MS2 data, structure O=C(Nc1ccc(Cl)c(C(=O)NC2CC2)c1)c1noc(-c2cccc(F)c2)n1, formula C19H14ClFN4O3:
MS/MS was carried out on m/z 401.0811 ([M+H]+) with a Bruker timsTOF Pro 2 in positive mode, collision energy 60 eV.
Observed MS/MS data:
strong (>30%): 123.995 179.987
medium (5-30%): 95.030 151.990
weak (<5%): 96.984 123.025
CCS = 200.2
